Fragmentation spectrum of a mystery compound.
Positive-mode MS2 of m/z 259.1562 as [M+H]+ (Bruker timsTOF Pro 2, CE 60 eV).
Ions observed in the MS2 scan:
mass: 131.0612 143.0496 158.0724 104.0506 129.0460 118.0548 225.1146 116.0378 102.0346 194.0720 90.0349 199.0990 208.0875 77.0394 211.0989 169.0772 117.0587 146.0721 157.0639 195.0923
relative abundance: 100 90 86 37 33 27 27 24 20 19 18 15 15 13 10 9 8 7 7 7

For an [M+H]+ ion, the uncharged species has mass 259.1562 - 1.0073 = 258.1489 Da.
Taking C14H18N4O from the 11 candidates at 10 ppm (+3.3 ppm error, RDBE 8).
Subformula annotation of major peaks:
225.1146 C13H13N4+, loss of CH6O
211.0989 C12H11N4+, loss of C2H8O
208.0875 C13H10N3+, loss of CH9NO
199.0990 C11H11N4+, loss of C3H8O
194.0720 C12H8N3+, loss of C2H11NO
158.0724 C9H8N3+, loss of C5H11NO
131.0612 C8H7N2+, loss of C6H12N2O
129.0460 C8H5N2+, loss of C6H14N2O
77.0394 C6H5+, loss of C8H14N4O; phenyl
Here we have 3-methyl-1-[4-(methylamino)quinazolin-2-yl]pyrrolidin-3-ol, C14H18N4O, whose SMILES is CNc1nc(N2CCC(C)(O)C2)nc2ccccc12.
